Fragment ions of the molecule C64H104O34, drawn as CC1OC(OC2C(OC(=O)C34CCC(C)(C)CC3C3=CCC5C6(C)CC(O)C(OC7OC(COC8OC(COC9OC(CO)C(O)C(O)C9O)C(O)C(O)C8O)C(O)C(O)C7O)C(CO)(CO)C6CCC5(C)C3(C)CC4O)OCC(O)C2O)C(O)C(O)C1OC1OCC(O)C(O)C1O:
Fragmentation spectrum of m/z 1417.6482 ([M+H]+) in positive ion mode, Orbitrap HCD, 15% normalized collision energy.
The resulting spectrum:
273.0958 23
279.1073 26
295.1022 34
309.1181 35
325.1143 25
485.3267 26
503.3356 48
521.3469 100
653.3861 20
667.4003 29
683.3962 29
